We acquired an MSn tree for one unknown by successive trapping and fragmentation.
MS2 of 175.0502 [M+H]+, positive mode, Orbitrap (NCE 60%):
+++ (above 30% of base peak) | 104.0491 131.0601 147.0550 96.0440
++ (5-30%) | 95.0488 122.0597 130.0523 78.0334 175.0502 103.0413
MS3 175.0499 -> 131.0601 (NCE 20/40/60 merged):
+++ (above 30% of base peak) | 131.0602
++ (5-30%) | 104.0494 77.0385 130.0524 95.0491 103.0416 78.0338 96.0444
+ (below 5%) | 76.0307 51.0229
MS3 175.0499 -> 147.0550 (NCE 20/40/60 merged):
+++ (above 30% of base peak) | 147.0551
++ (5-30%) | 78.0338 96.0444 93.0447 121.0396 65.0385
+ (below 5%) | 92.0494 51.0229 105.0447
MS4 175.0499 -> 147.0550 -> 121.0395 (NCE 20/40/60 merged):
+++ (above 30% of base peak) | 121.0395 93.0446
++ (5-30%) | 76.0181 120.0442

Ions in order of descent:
C9H7N2O2+ -(CO2)-> C8H7N2+
C9H7N2O2+ -(CO)-> C8H7N2O+ -(C2H2)-> C6H5N2O+
formula	C9H6N2O2
smiles	n1cccc2c(C(=O)O)ccnc12
name	1,8-naphthyridine-4-carboxylic acid
